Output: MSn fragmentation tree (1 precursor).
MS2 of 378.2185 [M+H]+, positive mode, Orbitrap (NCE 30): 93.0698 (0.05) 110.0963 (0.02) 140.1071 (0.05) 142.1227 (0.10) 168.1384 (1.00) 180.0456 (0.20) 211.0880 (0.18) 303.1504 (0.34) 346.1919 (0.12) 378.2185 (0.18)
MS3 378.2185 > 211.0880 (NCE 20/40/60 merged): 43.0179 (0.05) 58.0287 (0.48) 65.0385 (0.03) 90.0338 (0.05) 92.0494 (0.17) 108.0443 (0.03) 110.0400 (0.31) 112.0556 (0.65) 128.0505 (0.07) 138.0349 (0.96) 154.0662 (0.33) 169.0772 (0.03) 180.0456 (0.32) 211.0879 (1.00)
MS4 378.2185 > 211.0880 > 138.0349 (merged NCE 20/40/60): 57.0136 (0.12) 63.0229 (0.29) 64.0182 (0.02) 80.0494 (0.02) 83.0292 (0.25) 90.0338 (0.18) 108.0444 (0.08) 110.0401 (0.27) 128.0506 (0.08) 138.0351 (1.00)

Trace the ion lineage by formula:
C20H29FN3O3+ -(C10H17NO)-> C10H12FN2O2+ -(C3H7NO)-> C7H5FNO+
FORMULA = C20H28FN3O3
SMILES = COCCN1C2CCC1CC(N(C)C(=O)c1ccc(NC(C)=O)c(F)c1)C2
